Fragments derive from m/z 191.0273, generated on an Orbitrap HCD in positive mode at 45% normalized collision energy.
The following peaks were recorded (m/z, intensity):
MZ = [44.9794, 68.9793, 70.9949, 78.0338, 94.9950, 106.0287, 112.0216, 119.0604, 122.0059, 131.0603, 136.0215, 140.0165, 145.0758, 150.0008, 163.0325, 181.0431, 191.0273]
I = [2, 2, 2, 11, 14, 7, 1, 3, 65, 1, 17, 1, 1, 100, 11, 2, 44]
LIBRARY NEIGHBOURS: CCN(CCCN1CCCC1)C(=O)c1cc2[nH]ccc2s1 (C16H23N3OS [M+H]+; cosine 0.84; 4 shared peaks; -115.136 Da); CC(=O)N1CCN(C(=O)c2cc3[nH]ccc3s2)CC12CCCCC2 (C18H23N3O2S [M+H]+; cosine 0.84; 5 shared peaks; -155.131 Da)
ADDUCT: [M+H-H2O]+
NEUTRAL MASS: 208.0306
FORMULA: C9H8N2O2S
FRAGMENTS: 163.0325 C8H7N2S+, 78.0338 C5H4N+
SMILES: c1(C(=O)O)c[nH]cc1-c1csc(C)n1
NAME: 4-(2-methyl-1,3-thiazol-4-yl)-1H-pyrrole-3-carboxylic acid
